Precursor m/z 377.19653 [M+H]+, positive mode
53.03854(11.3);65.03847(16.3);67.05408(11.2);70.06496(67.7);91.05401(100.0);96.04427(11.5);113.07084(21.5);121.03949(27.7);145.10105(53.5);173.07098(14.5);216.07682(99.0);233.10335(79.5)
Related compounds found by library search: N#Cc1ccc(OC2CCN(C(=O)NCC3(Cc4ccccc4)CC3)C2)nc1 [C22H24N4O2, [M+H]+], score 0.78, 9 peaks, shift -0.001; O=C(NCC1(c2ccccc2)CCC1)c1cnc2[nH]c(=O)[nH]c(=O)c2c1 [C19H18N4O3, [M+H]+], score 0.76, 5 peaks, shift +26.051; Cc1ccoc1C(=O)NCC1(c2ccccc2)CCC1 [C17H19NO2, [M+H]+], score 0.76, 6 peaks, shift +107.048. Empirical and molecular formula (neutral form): C22H24N4O2. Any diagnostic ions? 91.05401 = benzyl/tropylium, 70.06496 = pyrrolinium (proline/pyrrolidine immonium). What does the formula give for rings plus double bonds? 13. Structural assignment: N#Cc1ccc(OC2CCN(C(=O)NC(c3ccccc3)C3CCC3)C2)nc1. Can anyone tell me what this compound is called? 3-[(5-cyanopyridin-2-yl)oxy]-N-[cyclobutyl(phenyl)methyl]pyrrolidine-1-carboxamide. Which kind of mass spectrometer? Orbitrap ID-X, MSn scans merged into one pseudo-MS2. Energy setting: stepped or merged NCE 15/20/40/60.
